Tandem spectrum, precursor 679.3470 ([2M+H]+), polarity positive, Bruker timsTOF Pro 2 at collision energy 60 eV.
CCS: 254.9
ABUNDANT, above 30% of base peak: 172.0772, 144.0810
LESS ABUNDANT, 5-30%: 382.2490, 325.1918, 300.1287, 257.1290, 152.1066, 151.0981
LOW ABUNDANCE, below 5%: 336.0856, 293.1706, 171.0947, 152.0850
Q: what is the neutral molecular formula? C18H21N5O2
Enter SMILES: Cc1cn(CC(=O)NCCCC(=O)Nc2cn[nH]c2)c2ccccc12
